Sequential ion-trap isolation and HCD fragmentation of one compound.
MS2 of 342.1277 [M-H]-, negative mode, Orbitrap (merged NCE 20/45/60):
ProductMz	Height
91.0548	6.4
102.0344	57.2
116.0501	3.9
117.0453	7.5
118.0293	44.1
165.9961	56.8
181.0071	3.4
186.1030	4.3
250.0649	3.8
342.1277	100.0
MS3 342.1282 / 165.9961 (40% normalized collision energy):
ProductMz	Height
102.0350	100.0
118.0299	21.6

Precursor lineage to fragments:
C18H20N3O2S-, minus C11H16N2 gives C7H4NO2S-
{"formula": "C18H21N3O2S", "smiles": "CN(C)CC(Cc1ccccc1)NS(=O)(=O)c1ccc(C#N)cc1"}
